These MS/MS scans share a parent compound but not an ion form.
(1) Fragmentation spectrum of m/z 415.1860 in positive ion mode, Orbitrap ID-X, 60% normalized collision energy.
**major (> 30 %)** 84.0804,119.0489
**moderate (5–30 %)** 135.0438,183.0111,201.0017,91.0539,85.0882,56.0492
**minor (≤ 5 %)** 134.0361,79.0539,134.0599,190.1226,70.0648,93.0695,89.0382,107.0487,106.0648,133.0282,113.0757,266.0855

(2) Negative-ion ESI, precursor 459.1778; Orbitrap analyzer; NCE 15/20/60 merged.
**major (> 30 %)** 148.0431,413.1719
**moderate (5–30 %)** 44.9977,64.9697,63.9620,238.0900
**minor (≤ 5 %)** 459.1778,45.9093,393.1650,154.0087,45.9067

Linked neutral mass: 414.1787 from 415.1860 as [M+H]+, 414.1796 from 459.1778 as [M+HCOO]-
1. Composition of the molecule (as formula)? C20H28F2N2O3S
2. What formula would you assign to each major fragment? from the [M+HCOO]- precursor, 413.1719 C20H27F2N2O3S-; 148.0431 C5H10NO2S-; 64.9697 HO2S-; 63.9620 O2S-
3. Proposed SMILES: Cc1ccc(S(=O)(=O)N2CCCCC2)cc1C(=O)NCC1CCC(F)(F)CC1
